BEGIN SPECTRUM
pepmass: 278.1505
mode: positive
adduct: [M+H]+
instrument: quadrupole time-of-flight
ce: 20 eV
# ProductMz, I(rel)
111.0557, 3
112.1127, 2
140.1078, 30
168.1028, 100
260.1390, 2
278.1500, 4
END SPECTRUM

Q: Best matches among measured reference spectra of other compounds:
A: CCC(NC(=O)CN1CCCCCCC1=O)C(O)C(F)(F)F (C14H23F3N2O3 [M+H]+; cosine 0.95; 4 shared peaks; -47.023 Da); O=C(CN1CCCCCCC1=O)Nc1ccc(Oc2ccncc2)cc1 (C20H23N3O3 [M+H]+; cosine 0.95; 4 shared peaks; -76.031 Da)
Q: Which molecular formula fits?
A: C14H19N3O3
Q: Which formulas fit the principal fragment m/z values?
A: 168.1028 C9H14NO2+, 140.1078 C8H14NO+, 111.0557 C5H7N2O+
Q: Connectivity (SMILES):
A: c1cnc(NC(=O)CN2CCCCCCC2=O)c(O)c1
Q: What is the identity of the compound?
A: N-(3-hydroxypyridin-2-yl)-2-(2-oxoazocan-1-yl)acetamide
